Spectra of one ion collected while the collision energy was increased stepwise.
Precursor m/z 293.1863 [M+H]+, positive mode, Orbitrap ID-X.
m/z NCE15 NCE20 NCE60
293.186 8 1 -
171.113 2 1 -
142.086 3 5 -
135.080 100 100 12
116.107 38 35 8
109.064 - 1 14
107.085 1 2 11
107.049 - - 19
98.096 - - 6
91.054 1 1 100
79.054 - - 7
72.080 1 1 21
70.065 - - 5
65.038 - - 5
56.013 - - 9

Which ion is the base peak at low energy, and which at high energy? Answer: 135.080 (C9H11O+) and 91.054 (C7H7+), respectively.
{"fragments": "135.080 C9H11O+; 116.107 C6H14NO+; 109.064 C7H9O+; 107.085 C8H11+; 107.049 C7H7O+; 91.054 C7H7+; 72.080 C4H10N+", "formula": "C16H24N2O3", "smiles": "CCOc1ccccc1CNC(=O)N1CCCOC(C)C1"}
